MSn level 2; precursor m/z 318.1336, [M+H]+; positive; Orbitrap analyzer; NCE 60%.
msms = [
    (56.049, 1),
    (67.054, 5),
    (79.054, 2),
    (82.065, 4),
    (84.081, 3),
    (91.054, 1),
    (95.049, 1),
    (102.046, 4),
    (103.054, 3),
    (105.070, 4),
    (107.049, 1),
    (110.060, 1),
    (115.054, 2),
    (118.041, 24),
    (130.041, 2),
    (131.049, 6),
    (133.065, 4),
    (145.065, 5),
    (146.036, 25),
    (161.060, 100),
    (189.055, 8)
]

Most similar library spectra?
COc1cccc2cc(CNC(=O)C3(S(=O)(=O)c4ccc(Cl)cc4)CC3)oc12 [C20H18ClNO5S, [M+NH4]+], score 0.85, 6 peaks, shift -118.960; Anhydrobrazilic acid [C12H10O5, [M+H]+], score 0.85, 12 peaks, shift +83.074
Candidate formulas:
C17H19NO5 (0.0 ppm), C15H21F2NO2S (+0.7 ppm), C10H19N7O3S (-2.2 ppm), C18H15N5O (-4.2 ppm); 21 CHNOPSFCl formulas within 5 ppm
Which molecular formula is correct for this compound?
C17H19NO5
Enter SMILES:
C1CC(C(=O)O)CCN1C(=O)C1=Cc2cc(OC)ccc2OC1
Can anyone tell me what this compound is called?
1-(6-methoxy-2H-chromene-3-carbonyl)piperidine-4-carboxylic acid
